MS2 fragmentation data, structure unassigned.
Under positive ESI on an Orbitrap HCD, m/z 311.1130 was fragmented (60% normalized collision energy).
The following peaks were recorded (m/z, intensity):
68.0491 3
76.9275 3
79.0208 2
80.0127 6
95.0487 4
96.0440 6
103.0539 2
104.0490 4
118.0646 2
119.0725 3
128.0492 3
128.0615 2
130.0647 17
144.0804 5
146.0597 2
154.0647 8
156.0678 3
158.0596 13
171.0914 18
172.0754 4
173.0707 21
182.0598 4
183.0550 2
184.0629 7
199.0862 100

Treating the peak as [M+H]+ leaves a neutral of 311.1130 - 1.0073 = 310.1057 Da.
Mass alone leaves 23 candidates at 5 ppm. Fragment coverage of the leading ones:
C11H15ClN8O 0.0 ppm, 97%
C10H15N8O2P +0.5 ppm, 98%
C9H11FN10O2 +2.2 ppm, 98%
C16H14N4O3 -2.8 ppm, 98%
C8H16ClFN8O2 -3.7 ppm, 95%
Result: C16H14N4O3 (-2.8 ppm, RDBE 12). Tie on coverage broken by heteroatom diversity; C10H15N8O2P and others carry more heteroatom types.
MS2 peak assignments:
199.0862 C12H11N2O+, loss of C4H4N2O2
184.0629 C11H8N2O+, loss of C5H7N2O2
182.0598 C12H8NO+, loss of C4H7N3O2
173.0707 C10H9N2O+, loss of C6H6N2O2
171.0914 C11H11N2+, loss of C5H4N2O3
156.0678 C10H8N2+, loss of C6H7N2O3
80.0127 C4H2NO+, loss of C12H13N3O2
Observed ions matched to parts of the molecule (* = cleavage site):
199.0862 *C(C)n1nc(-c2ccccc2)ccc1=O
184.0629 *C(*)n1nc(-c2ccccc2)ccc1=O
173.0707 *n1nc(-c2ccccc2)ccc1=O
With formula C16H14N4O3, the structure that explains the spectrum is CC(C(=O)Nc1ccon1)n1nc(-c2ccccc2)ccc1=O.
